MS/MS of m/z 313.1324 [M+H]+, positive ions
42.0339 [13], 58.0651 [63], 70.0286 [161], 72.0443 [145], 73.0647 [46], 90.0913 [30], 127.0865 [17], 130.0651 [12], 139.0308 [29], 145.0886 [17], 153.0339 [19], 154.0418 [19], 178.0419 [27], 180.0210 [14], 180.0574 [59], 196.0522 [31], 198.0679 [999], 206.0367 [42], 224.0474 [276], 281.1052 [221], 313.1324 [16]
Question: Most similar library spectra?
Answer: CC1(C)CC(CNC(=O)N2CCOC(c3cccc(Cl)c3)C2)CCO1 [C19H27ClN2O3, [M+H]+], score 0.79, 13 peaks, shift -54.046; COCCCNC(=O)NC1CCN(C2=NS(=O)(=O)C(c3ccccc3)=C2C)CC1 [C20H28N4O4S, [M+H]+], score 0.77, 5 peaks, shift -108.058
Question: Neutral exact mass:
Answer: 312.1241
Question: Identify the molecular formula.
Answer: C15H21ClN2O3
Question: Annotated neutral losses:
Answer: CH4O (methanol) to 281.1052
Question: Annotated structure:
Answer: COCC(C)NC(=O)N1CCOC(c2ccc(Cl)cc2)C1
Question: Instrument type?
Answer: Orbitrap ID-X
Question: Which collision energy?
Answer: 30% (normalized)
